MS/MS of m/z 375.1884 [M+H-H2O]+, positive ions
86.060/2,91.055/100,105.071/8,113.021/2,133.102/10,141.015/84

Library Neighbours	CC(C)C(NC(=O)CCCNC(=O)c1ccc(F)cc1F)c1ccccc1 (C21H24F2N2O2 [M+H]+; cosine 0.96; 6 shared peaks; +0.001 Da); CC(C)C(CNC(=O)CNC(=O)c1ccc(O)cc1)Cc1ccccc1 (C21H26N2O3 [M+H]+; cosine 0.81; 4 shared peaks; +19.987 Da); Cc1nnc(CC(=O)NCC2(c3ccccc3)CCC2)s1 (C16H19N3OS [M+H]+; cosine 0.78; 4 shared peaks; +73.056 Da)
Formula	C24H25FN2O2
Fragments	91.055 C7H7+
Diagnostic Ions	91.055 = benzyl/tropylium
Smiles	CN(CC1(O)CCN(Cc2ccccc2)C1)C(=O)c1ccc(F)c2ccccc12
Name	N-[(1-benzyl-3-hydroxypyrrolidin-3-yl)methyl]-4-fluoro-N-methylnaphthalene-1-carboxamide
Instrument	Bruker timsTOF Pro 2
Collision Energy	40 eV
Ccs	194.3
